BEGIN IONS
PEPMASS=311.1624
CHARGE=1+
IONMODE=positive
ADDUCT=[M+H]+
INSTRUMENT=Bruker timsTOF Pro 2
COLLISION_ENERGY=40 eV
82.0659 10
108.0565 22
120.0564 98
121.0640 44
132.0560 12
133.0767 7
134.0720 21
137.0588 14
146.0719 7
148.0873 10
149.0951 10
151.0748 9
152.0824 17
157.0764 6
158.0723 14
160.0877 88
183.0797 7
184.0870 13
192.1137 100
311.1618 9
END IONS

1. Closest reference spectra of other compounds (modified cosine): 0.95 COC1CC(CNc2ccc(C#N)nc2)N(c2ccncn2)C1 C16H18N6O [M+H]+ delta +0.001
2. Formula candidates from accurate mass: C14H27ClO5 (+1.4 ppm), C15H22F4O2 (-1.5 ppm), C16H18N6O (+2.9 ppm); 32 CHNOPSFCl formulas within 10 ppm
3. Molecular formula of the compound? C16H18N6O
4. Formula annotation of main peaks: 192.1137 C10H14N3O+; 160.0877 C9H10N3+; 120.0564 C6H6N3+
5. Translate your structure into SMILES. COC1CC(CNc2cccnc2C#N)N(c2ccncn2)C1
